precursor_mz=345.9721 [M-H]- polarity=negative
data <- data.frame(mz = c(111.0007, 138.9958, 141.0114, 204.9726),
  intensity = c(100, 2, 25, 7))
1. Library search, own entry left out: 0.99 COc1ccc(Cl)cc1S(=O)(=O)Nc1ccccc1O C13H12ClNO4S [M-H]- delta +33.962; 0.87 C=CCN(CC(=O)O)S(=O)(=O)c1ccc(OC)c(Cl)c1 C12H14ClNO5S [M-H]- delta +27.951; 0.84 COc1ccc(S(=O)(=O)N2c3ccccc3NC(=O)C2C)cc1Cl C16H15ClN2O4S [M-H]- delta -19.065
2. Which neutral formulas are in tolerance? C13H11Cl2NO4S (+2.3 ppm), C12H5N5O4S2 (+3.1 ppm), C9H9ClF3N3O2S2 (+4.9 ppm); 101 CHNOPSFCl formulas within 10 ppm
3. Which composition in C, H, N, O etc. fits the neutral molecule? C13H11Cl2NO4S
4. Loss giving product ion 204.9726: C6H4ClNO
5. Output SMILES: COc1ccc(Cl)cc1S(=O)(=O)Nc1cc(Cl)ccc1O
6. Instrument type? Bruker timsTOF Pro 2
7. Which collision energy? 40 eV
8. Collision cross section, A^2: 167.4
